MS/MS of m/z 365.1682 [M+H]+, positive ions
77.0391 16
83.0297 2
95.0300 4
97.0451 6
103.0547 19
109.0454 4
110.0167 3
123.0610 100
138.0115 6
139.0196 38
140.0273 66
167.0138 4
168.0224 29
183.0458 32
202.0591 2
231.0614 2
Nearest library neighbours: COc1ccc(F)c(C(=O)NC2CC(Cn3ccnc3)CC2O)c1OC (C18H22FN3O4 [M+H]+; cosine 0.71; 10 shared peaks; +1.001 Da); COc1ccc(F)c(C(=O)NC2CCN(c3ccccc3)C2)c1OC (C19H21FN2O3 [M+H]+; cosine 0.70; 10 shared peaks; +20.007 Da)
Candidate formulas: C14H25F5N2OS (+0.4 ppm), C19H22F2N2O3 (+3.0 ppm), C16H26ClF5O (+4.6 ppm), C11H26F2N4O5S (+4.7 ppm); 74 CHNOPSFCl formulas within 10 ppm
Assigned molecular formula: C19H22F2N2O3
Annotate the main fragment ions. 183.0458 C9H8FO3+; 140.0273 C7H5FO2+; 123.0610 C8H8F+
From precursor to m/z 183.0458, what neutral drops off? C10H15FN2
Any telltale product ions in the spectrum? 77.0391 = phenyl
In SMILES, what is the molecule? COc1ccc(F)c(C(=O)NCc2ccc(F)c(CN(C)C)c2)c1OC
Structure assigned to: N-({3-[(dimethylamino)methyl]-4-fluorophenyl}methyl)-6-fluoro-2,3-dimethoxybenzamide
Instrument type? Bruker timsTOF Pro 2
Energy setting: 60 eV
CCS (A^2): 177.8
